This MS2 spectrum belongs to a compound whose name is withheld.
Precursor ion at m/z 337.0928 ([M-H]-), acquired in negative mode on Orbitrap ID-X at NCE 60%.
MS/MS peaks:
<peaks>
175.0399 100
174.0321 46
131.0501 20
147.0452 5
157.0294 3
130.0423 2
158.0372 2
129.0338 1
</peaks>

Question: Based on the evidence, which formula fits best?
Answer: C16H18O8
Question: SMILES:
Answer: OCC1OC(Oc2ccc(O)c3cccc(O)c23)C(O)C(O)C1O
Question: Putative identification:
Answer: alpha-Hydrojuglone 4-glucoside
Question: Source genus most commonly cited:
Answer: Juglans
